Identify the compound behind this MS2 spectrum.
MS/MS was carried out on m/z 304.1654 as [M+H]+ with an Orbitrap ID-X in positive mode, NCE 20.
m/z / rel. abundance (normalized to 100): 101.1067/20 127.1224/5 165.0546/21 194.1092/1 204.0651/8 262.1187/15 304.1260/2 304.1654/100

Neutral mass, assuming [M+H]+: 304.1654 - 1.0073 = 303.1581 Da.
Mass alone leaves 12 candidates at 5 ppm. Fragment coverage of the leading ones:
C14H23F2N3S +0.2 ppm, 100%
C16H21N3O3 -0.6 ppm, 100%
C8H23ClFN7O2 -1.5 ppm, 91%
C9H21N9OS -2.8 ppm, 98%
C11H24F3N3OS -3.6 ppm, 89%
Result: C16H21N3O3 (-0.6 ppm, RDBE 8). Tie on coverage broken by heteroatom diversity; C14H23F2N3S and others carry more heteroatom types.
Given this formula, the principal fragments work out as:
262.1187 C13H16N3O3+, loss of C3H6
204.0651 C11H10NO3+, loss of C5H12N2
127.1224 C7H15N2+, loss of C9H7NO3
101.1067 C5H13N2+, loss of C11H9NO3
Substructure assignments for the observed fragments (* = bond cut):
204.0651 *C1CC(=O)N(c2cccc(OC)c2)C1=O
127.1224 *CC(*)N1CCN(C)CC1
101.1067 *N1CCN(C)CC1
With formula C16H21N3O3, the structure that explains the spectrum is COc1cccc(N2C(=O)CC(N3CCN(C)CC3)C2=O)c1.
